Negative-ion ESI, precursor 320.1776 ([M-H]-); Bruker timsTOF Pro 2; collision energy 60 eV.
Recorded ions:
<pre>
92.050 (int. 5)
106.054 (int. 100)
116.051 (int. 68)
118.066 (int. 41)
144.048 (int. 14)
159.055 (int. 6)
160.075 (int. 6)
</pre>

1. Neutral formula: C20H23N3O
2. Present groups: amide, aniline nitrogen, benzene ring, pyridine
3. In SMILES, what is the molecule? O=C(Nc1cccc(NC2CCCC2)c1)C1CC1c1cccnc1
